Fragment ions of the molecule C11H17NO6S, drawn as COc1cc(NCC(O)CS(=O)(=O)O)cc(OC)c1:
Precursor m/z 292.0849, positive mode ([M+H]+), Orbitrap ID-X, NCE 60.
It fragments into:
58.0649 20
124.0756 91
136.0755 17
138.0912 38
146.0601 41
147.0678 19
148.0757 16
152.0706 32
153.0784 41
160.0759 38
161.0836 29
162.0551 42
164.0707 20
166.0864 56
174.0530 21
176.0709 100
177.0789 37
178.0865 35
192.1023 25
194.1180 20
